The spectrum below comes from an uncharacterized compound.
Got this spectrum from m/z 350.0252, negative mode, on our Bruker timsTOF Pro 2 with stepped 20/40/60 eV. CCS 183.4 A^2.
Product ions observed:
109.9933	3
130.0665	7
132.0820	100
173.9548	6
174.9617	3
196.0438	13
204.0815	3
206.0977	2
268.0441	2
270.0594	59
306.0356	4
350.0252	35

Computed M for [M-H]-: 350.0252 + 1.0073 = 351.0325
formula_candidates=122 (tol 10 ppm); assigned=C16H14ClNO4S; error=-2.1 ppm; rdbe=10
So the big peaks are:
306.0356 C15H13ClNO2S-, loss of carbon dioxide (CO2)
270.0594 C15H12NO2S-, loss of CHClO2
196.0438 C9H10NO2S-, loss of C7H3ClO2
174.9617 C6H4ClO2S-, loss of C10H9NO2
173.9548 C6H3ClO2S-, loss of C10H10NO2
132.0820 C9H10N-, loss of C7H3ClO4S
130.0665 C9H8N-, loss of C7H5ClO4S
Each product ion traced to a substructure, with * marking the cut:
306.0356 *c1ccc(Cl)c(S(=O)(=O)Nc2ccc3c(c2)CCC3)c1
270.0594 *c1ccc(*)c(S(=O)(=O)Nc2ccc3c(c2)CCC3)c1
196.0438 *S(=O)(=O)Nc1ccc2c(c1)CCC2
174.9617 *c1ccc(Cl)c(S(*)(=O)=O)c1
Output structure O=C(O)c1ccc(Cl)c(S(=O)(=O)Nc2ccc3c(c2)CCC3)c1, formula C16H14ClNO4S.
